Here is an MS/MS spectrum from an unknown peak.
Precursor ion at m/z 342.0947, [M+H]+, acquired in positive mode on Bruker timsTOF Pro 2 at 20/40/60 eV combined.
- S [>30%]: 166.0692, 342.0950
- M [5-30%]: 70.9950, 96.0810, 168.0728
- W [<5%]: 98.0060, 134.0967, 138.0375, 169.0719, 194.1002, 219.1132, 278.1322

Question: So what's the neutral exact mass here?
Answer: 341.0868
Question: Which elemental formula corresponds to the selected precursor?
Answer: C14H20N3O3S2+
Question: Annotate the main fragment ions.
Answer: 166.0692 C9H12NS+, 98.0060 C4H4NS+
Question: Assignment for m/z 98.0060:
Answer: C4H4NS+
Question: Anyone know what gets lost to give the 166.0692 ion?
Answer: C5H8N2O3S
Question: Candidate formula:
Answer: C14H19N3O3S2
Question: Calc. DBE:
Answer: 7
Question: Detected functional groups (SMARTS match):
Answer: sulfone; thiazole
Question: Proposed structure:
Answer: Cc1noc(C(C)S(=O)(=O)Cc2csc(C3CCCC3)n2)n1
